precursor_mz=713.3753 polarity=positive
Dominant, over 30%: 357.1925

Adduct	[2M+H]+
Formula	C19H24N4O3
Fragments	357.1925 C19H25N4O3+
Instrument	Bruker timsTOF Pro 2
Collision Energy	20 eV
Ccs	260.0
